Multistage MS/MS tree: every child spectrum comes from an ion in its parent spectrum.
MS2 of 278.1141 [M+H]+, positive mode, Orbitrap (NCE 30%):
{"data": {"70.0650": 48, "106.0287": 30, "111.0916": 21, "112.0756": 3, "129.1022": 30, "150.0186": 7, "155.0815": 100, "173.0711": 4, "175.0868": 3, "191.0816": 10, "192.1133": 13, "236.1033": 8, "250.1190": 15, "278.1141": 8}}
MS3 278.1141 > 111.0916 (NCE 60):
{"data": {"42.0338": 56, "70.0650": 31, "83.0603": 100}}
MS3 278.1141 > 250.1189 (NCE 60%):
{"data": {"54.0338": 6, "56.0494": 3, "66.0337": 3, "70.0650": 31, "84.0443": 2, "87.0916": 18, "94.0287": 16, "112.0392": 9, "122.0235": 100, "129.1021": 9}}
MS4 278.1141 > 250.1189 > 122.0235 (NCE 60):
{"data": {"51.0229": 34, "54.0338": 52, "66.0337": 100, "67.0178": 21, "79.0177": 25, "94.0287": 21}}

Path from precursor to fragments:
C13H16N3O4+ -(C7H5NO4)-> C6H11N2+
C13H16N3O4+ -(CO)-> C12H16N3O3+ -(C6H12N2O)-> C6H4NO2+
FORMULA: C13H15N3O4
SMILES: CC(=O)NC1CCN(C(=O)c2ccc(C(=O)O)nc2)C1
